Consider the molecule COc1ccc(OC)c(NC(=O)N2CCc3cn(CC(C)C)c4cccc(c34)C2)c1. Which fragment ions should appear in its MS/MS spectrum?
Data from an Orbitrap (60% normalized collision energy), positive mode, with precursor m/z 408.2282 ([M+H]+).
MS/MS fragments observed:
STRONG (above 30% of base peak):
144.0805 [C10H10N+], 199.0862 [C12H11N2O+], 200.1431 [C14H18N+], 255.1488 [C16H19N2O+]
MEDIUM (5-30%):
57.0698 [C4H9+], 156.0805 [C11H10N+], 171.0915 [C11H11N2+], 181.0758 [C12H9N2+]
